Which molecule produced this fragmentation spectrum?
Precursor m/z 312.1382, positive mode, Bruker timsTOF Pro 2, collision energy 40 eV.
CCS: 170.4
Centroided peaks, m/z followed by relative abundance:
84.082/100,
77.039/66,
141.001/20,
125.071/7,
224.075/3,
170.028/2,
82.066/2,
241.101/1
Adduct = [M+H]+
Formula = C14H21N3O3S
Smiles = C1C(NS(=O)(=O)c2ccccc2)CCCN1C(=O)NCC
Name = 3-benzenesulfonamido-N-ethylpiperidine-1-carboxamide
